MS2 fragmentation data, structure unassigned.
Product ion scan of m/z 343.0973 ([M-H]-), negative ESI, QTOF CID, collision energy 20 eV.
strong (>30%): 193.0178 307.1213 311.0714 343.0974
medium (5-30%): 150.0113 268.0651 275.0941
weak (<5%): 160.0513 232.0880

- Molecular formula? C17H17ClN4O2
- Which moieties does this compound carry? amide; methoxy; benzene ring; indole; pyrrolidine; imidazole; aryl chloride
- Proposed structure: COC1CC(c2ncc[nH]2)N(C(=O)c2[nH]c3ccccc3c2Cl)C1
